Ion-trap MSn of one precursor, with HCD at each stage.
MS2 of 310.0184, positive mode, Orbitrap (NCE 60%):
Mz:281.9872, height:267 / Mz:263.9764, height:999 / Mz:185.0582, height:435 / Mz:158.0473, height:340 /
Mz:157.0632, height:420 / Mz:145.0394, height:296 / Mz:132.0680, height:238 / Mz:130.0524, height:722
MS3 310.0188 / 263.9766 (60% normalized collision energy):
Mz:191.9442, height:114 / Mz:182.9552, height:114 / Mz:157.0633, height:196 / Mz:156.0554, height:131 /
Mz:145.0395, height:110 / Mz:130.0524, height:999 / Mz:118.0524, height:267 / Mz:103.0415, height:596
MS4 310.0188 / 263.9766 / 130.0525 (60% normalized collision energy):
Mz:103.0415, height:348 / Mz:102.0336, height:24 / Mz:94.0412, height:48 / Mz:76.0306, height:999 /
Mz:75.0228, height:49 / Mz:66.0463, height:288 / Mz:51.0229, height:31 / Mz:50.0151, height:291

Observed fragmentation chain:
C12H13BrN3O2+, minus C2H6O gives C10H7BrN3O+
How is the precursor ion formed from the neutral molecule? [M+H]+. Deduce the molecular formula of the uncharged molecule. C12H12BrN3O2. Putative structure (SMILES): CCOC(=O)c1cnn(-c2cccc(Br)c2)c1N. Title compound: ethyl 5-amino-1-(3-bromophenyl)-1H-pyrazole-4-carboxylate.
